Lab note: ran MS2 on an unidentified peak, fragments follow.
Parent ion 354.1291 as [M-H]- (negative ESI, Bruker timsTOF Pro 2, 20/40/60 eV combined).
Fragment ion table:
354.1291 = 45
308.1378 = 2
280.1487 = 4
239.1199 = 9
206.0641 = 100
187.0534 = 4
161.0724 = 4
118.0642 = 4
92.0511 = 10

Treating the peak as [M-H]- leaves a neutral of 354.1291 + 1.0073 = 355.1364 Da.
formula_candidates=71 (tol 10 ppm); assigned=C19H21N3O2S; error=+2.6 ppm; rdbe=11
Main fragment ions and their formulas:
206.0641 C11H12NOS-, loss of C8H8N2O
161.0724 C9H9N2O-, loss of C10H11NOS
92.0511 C6H6N-, loss of C13H14N2O2S
Annotation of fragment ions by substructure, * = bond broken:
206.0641 *SCC(*)C(=O)Nc1ccc(C)c(C)c1
92.0511 *c1ccc(C)nc1
Match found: C19H21N3O2S / Cc1ccc(C(=O)N2CSCC2C(=O)Nc2ccc(C)c(C)c2)cn1
